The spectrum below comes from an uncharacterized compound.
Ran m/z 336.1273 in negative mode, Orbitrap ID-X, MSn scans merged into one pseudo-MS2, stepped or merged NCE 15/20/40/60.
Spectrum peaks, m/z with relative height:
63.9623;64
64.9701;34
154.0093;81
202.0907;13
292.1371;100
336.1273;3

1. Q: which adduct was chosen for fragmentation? [M-H]-
2. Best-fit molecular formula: C17H23NO4S
3. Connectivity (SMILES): O=C(O)Cc1cccc(S(=O)(=O)N2CCC(C3CCCC3)C2)c1
